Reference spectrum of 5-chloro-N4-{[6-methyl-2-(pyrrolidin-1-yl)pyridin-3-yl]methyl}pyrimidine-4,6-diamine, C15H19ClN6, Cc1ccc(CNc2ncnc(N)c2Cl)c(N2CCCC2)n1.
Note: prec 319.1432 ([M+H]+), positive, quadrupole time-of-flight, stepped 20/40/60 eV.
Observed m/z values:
77.039	7	C6H5+
79.055	7
106.066	25	C7H8N+
145.077	3	C9H9N2+
157.028	4	C5H6ClN4+
159.093	2
160.100	4	C10H12N2+
163.123	16	C10H15N2+
173.108	3	C11H13N2+
175.124	100	C11H15N2+
319.144	3	C15H20ClN6+
